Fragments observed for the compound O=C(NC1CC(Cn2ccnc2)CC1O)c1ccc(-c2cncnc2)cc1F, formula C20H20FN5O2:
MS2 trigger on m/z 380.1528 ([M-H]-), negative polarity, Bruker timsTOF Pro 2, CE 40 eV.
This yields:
67.0306|269; 103.0286|146; 107.0610|44; 135.0554|41; 138.0534|73; 153.0449|951; 171.0568|999; 173.0515|902; 206.0925|34; 250.0628|58; 292.1095|30; 292.1148|22; 361.1546|28
CCS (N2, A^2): 208.6
